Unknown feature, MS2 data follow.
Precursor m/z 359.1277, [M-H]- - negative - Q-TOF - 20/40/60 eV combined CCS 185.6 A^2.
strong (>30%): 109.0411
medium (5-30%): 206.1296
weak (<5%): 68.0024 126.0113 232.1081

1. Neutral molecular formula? C18H21ClN4O2
2. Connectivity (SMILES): c1cc(Cl)ccc1NC(=O)CNC1(c2noc(C3CC3)n2)CCCC1
